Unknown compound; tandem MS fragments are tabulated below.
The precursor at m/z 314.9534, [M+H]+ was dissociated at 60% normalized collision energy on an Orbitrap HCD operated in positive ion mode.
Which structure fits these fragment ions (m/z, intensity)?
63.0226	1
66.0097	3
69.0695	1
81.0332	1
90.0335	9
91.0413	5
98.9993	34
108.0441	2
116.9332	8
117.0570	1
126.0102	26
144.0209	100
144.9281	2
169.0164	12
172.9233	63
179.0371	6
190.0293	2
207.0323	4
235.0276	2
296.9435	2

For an [M+H]+ ion, the uncharged species has mass 314.9534 - 1.0073 = 313.9461 Da.
Allowing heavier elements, C11H8BrClN2O2 fits at +1.1 ppm (RDBE 8).
Sub-formulas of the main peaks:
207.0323 C10H8ClN2O+, loss of CHBrO
179.0371 C9H8ClN2+, loss of C2HBrO2
172.9233 C5H2BrO2+, loss of C6H7ClN2
169.0164 C7H6ClN2O+, loss of C4H3BrO
126.0102 C6H5ClN+, loss of C5H4BrNO2
116.9332 C3H2Br+, loss of C8H7ClN2O2
91.0413 C6H5N+, loss of C5H4BrClNO2
90.0335 C6H4N+, loss of C5H5BrClNO2
All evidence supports C11H8BrClN2O2 with the connectivity c1(Br)ccc(C(=O)Nc2ccc(Cl)c(C)n2)o1.
Positional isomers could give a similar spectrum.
